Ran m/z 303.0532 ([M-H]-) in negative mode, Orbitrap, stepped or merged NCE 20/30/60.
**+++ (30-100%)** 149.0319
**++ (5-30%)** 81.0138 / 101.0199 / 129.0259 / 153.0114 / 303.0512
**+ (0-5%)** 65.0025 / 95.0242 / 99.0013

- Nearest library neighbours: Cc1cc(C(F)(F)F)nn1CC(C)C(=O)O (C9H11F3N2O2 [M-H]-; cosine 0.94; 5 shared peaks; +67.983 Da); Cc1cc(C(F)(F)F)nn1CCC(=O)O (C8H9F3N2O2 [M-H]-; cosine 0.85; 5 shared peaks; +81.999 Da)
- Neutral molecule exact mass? 304.0606
- Formula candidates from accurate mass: C11H11F3N4OS (-0.3 ppm), C14H10F2N4S (+3.5 ppm), C7H15Cl2FN6O2 (-4.2 ppm); 34 CHNOPSFCl formulas within 5 ppm
- What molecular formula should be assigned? C11H11F3N4OS
- Which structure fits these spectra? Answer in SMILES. c1(C)cc(C(F)(F)F)nn1CCC(=O)Nc1nccs1
